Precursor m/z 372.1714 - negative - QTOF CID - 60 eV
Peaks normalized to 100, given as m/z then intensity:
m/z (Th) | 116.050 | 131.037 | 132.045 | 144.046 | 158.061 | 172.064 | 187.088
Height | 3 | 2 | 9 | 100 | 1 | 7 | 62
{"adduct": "[M-H]-", "neutral_mass": "373.1790", "precursor_ion": "C23H22N3O2-", "fragments": "187.088 C11H11N2O-; 144.046 C9H6NO-; 132.045 C8H6NO-", "formula": "C23H23N3O2", "rdbe": "14", "groups": "lactam, urea, benzene ring, pyrrolidine", "smiles": "C12(CCN(C(=O)NCC3C4Cc5ccccc5C34)C1)C(=O)Nc1ccccc12"}
